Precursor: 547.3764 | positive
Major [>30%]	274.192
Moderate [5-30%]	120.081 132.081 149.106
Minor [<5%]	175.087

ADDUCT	[2M+H]+
FORMULA	C16H23N3O
PRECURSOR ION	C32H47N6O2+
GROUPS	secondary amine; urea; benzene ring
SMILES	O=C(NCc1ccc2c(c1)CNC2)NC1CCCCC1
INSTRUMENT	Bruker timsTOF Pro 2
COLLISION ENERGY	40 eV
CCS	240.4
